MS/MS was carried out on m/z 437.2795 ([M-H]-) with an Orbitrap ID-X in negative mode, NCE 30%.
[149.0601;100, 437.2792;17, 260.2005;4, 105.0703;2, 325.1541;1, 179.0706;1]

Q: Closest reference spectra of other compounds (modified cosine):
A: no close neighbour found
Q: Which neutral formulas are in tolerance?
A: C22H47ClN2S2 (-0.3 ppm), C23H34N8O (+2.8 ppm), C27H38N2O3 (-3.3 ppm); 27 CHNOPSFCl formulas within 5 ppm
Q: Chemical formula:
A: C27H38N2O3
Q: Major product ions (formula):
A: 260.2005 C17H26NO-, 149.0601 C9H9O2-
Q: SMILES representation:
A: CCCC(N(NC(=O)c1cccc(OC)c1CC)C(=O)c1cc(C)cc(C)c1)C(C)(C)C
Q: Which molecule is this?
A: Veledimex
